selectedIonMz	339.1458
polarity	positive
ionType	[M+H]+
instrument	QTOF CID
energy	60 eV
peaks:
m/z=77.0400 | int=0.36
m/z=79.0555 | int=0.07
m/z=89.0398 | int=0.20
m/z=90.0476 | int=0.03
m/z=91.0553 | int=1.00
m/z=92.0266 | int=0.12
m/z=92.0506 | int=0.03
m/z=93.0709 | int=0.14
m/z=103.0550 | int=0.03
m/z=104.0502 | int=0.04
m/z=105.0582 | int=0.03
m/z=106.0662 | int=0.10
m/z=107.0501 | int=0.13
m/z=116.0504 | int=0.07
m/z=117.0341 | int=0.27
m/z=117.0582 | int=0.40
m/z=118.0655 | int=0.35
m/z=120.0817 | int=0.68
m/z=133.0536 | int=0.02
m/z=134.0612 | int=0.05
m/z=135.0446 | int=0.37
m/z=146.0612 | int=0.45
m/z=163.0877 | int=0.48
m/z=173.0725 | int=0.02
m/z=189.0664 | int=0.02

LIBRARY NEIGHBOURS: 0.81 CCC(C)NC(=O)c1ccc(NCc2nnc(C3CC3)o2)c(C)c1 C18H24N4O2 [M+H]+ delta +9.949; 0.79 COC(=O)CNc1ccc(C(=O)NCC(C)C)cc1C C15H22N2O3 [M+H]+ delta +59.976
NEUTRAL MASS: 338.1379
FORMULA: C18H18N4O3
FRAGMENTS: 163.0877 C9H11N2O+, 146.0612 C9H8NO+, 120.0817 C8H10N+, 117.0582 C8H7N+, 91.0553 C7H7+
SMILES: COc1ccc(-c2nc(CNc3ccc(C(N)=O)c(C)c3)no2)cc1
